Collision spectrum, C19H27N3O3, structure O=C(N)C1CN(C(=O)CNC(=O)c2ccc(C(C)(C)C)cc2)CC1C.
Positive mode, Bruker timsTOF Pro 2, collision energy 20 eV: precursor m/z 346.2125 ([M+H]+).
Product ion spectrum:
346.2130 (29) [C19H28N3O3+] 328.2025 (20) [C19H26N3O2+] 218.1183 (159) [C13H16NO2+] 161.0967 (195) [C11H13O+] 129.1028 (1000) [C6H13N2O+] 112.0764 (81) [C6H10NO+]
Collision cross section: 194.2
